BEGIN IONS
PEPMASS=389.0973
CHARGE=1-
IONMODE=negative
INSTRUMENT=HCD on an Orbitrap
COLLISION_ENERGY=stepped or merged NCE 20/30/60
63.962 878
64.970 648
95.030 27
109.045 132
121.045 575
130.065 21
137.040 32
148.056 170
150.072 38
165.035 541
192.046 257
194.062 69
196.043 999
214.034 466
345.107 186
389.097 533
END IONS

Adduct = [M-H]-
Formula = C19H19FN2O4S
Groups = carboxylic acid, sulfonamide, benzene ring, aryl fluoride
Smiles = O=C(O)c1cc(F)cc2c1CN(S(=O)(=O)N1CCc3ccccc3C1)CC2
